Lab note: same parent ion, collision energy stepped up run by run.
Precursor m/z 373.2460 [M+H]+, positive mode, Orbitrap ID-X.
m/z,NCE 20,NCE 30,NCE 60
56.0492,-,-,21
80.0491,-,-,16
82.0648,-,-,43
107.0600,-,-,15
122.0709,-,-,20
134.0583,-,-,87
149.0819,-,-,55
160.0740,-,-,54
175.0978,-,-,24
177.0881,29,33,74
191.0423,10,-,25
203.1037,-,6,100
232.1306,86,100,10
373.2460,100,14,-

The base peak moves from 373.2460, C18H29N8O+, at the lowest energy to 203.1037, C9H11N6+, at the highest.
Q: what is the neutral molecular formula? C18H28N8O. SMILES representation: C1CC(C)CCC1NC(=O)CN1CCN(c2ncnc3c2nnn3C)CC1.
